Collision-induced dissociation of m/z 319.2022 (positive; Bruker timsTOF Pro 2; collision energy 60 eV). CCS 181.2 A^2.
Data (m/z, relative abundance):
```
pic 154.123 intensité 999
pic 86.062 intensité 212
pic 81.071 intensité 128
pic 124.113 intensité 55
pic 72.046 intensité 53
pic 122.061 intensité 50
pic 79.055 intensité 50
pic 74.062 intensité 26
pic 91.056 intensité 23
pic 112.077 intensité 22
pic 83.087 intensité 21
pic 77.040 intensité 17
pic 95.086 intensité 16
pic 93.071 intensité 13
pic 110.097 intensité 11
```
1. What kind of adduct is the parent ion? [M+H]+
2. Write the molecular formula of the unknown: C18H26N2O3
3. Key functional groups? amide; methoxy; tertiary amine; benzene ring; morpholine
4. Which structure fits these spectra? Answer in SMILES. c1cc(OC)ccc1NC(=O)CCN1CCOC2CCCCC21
